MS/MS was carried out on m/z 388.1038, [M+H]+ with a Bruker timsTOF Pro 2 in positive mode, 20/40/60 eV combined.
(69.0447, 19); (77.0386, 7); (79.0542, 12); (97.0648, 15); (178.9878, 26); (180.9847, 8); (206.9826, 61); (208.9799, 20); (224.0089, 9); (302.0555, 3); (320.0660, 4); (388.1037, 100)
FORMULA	C17H17ClF3N3O2
FRAGMENTS	206.9826 C8H3ClF3O+; 178.9878 C7H3ClF3+; 69.0447 C3H5N2+
DIAGNOSTIC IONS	77.0386 = phenyl
SMILES	O=C(NC1CC(Cn2ccnc2)CC1O)c1cc(Cl)cc(C(F)(F)F)c1
NAME	rac-3-chloro-N-[(1R,2R)-2-hydroxy-4-[(1H-imidazol-1-yl)methyl]cyclopentyl]-5-(trifluoromethyl)benzamide
